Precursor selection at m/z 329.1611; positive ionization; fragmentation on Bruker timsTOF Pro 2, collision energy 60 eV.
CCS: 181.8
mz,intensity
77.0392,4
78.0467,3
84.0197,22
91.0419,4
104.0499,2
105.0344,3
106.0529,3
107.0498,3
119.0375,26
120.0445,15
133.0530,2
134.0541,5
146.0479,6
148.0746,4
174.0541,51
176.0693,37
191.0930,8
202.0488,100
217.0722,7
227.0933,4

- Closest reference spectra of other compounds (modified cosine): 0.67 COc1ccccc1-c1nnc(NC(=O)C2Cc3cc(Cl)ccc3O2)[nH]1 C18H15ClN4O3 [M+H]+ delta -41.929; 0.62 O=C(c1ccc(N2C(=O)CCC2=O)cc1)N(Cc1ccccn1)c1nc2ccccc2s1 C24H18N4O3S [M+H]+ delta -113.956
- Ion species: [M+H]+
- Elemental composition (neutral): C17H20N4O3
- Annotate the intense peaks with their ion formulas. 227.0933 C12H11N4O+, 217.0722 C10H9N4O2+, 191.0930 C9H11N4O+, 120.0445 C7H6NO+, 119.0375 C5H3N4+, 91.0419 C6H5N+, 78.0467 C6H6+, 77.0392 C6H5+
- Key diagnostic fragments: 77.0392 = phenyl
- What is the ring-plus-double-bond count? 10
- Proposed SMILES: C=C(C)C1OCCC1C(=O)Nc1nnc(-c2ccccc2OC)[nH]1
